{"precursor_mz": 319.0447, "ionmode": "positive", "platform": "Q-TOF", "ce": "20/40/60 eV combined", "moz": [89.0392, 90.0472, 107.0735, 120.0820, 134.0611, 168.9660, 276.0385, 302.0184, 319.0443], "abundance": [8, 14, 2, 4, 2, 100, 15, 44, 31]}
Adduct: [M+H]+
Neutral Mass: 318.0368
Formula: C15H15BrN2O
Precursor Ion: C15H16BrN2O+
Fragments: 302.0184 C15H13BrNO+; 276.0385 C14H15BrN+; 168.9660 C7H6Br+; 90.0472 C7H6+; 89.0392 C7H5+
Smiles: Cc1cc(NCc2cccc(Br)c2)ccc1C(N)=O
